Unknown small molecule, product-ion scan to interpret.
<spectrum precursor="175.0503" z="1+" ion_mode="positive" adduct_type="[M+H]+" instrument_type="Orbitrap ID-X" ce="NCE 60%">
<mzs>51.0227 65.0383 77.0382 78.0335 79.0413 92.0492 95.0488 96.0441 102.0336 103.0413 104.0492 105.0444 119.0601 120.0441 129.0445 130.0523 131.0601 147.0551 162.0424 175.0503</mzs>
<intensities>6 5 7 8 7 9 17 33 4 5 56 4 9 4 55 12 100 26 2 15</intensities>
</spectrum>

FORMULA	C9H6N2O2
SMILES	O=C(O)c1cnc2cnccc2c1
NAME	1,7-NAPHTHYRIDINE-3-CARBOXYLIC ACID
